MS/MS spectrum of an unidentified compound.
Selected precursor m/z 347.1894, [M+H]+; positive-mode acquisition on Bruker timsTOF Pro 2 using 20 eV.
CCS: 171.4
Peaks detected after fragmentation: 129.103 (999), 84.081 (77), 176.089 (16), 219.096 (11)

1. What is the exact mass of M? 346.1805
2. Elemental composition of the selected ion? C18H24FN4O2+
3. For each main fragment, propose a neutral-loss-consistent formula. 129.103 C6H13N2O+; 84.081 C5H10N+
4. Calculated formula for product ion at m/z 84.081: C5H10N+
5. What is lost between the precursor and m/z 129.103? C12H11FN2O
6. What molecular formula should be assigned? C18H23FN4O2
7. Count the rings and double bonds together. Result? 9
8. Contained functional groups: lactam; urea; benzene ring; indole; aryl fluoride
9. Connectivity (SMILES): Cn1cc(CCNC(=O)NC2CCCCNC2=O)c2ccc(F)cc21
10. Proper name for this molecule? 3-[2-(6-fluoro-1-methyl-1H-indol-3-yl)ethyl]-1-(2-oxoazepan-3-yl)urea
